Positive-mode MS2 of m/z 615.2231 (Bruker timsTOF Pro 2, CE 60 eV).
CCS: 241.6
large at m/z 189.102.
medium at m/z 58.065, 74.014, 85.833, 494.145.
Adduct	[2M+Na]+
Neutral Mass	296.1161
Formula	C17H16N2O3
Fragments	74.014 C6H2+
Rdbe	11
Smiles	COc1ccc(-c2nnc(COc3cccc(C)c3)o2)cc1
